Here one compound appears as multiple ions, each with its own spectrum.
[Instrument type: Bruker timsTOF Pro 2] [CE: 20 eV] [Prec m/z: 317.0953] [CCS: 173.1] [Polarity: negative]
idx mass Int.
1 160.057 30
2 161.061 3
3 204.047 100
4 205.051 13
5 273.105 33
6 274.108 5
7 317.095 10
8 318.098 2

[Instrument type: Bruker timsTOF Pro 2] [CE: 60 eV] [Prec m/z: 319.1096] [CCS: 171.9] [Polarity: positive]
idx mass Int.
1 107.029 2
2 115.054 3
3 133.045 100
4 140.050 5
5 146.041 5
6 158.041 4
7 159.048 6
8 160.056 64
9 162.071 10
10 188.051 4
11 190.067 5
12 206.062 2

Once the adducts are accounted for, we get 318.1026 from 317.0953 as [M-H]-, 318.1023 from 319.1096 as [M+H]+.
formula: C16H15FN2O4
fragments: from the [M-H]- precursor, 273.105 C15H14FN2O2-, 160.057 C10H7FN-
smiles: Cc1nc2cc(F)ccc2cc1C(=O)N1CCOCC1C(=O)O
